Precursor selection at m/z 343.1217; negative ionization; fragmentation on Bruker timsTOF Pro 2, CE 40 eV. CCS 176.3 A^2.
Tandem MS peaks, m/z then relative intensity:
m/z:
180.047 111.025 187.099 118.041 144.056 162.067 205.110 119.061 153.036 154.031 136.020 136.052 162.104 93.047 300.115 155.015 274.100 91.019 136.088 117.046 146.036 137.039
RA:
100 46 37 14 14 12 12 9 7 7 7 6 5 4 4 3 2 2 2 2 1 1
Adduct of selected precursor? [M-H]-. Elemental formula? C17H17FN4O3. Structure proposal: NC(=O)c1cccnc1N1CCN(C(=O)c2ccc(F)cc2O)CC1.
